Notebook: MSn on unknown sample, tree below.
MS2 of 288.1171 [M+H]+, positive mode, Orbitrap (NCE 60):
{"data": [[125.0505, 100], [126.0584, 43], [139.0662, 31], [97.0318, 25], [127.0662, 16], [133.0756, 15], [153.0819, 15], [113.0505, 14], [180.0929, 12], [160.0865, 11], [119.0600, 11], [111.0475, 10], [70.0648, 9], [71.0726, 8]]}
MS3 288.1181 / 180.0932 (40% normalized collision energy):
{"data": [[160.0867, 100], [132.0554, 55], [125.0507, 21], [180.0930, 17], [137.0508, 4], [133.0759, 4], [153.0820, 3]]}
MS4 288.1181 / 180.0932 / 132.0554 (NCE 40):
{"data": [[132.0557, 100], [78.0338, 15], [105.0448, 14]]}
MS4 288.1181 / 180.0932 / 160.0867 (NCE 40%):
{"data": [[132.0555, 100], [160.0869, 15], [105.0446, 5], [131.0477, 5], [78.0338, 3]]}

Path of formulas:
C12H19FN3O2S+, minus C3H8O2S gives C9H11FN3+, minus C2H5F gives C7H6N3+
C12H19FN3O2S+, minus C3H8O2S gives C9H11FN3+, minus FH gives C9H10N3+
Formula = C12H18FN3O2S
Smiles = CCS(=O)(=O)N1CCN(c2ccncc2F)C(C)C1
